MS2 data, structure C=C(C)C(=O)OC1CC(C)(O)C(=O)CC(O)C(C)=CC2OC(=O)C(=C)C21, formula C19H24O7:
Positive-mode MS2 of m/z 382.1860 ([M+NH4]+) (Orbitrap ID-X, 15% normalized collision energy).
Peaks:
163.075 67
169.101 83
173.096 65
175.076 82
187.112 102
197.096 90
215.107 999
233.118 363
243.102 304
261.112 540
279.123 450
347.149 77
